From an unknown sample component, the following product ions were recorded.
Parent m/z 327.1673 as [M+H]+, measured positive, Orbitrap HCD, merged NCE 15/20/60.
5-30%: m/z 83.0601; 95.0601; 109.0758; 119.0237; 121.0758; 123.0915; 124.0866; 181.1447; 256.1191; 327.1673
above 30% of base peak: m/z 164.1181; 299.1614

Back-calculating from [M+H]+, 327.1673 - 1.0073 yields a neutral mass of 326.1600 Da.
18 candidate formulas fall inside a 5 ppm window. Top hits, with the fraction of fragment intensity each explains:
C15H26N4S2 +0.4 ppm, 91%
C15H18N8O -1.0 ppm, 100%
C17H21F3N2O -1.8 ppm, 68%
C12H19FN8O2 -4.5 ppm, 100%
Fragment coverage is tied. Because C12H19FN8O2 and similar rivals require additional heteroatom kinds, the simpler C15H18N8O is chosen (-1.0 ppm; RDBE 11).
MS2 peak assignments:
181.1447 C9H17N4+, loss of C6H2N4O
164.1181 C9H14N3+, loss of C6H5N5O
124.0866 C6H10N3+, loss of C9H9N5O
123.0915 C7H11N2+, loss of C8H8N6O
121.0758 C7H9N2+, loss of C8H10N6O
109.0758 C6H9N2+, loss of C9H10N6O
95.0601 C5H7N2+, loss of C10H12N6O
83.0601 C4H7N2+, loss of C11H12N6O
Interpreted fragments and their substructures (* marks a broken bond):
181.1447 *NC1CN(C)CC1c1cncn1C
164.1181 *C1CN(C)CC1c1cncn1C
109.0758 *CC(*)c1cncn1C
95.0601 *C(*)c1cncn1C
Match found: C15H18N8O / CN1CC(NC(=O)c2ccn3nnnc3c2)C(c2cncn2C)C1
